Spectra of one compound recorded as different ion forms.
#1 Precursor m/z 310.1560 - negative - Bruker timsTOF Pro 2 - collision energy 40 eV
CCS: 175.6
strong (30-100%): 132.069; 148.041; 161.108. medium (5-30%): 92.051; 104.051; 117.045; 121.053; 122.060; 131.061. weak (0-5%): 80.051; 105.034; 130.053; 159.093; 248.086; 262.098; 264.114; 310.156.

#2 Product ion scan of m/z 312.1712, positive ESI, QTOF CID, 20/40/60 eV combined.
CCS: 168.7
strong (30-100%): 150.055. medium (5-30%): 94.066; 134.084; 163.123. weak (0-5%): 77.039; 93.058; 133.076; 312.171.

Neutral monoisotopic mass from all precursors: 311.1633 from 310.1560 as [M-H]-, 311.1639 from 312.1712 as [M+H]+.
Elemental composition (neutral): C18H21N3O2
Q: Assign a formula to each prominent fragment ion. from the [M-H]- precursor, 161.108 C10H13N2-; 148.041 C8H6NO2-; 132.069 C8H8N2-; 122.060 C7H8NO-; 121.053 C7H7NO-
Suggested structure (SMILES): O=c1[nH]c(C)cc(C)c1C(=O)N1CCN(CC)c2ccccc21
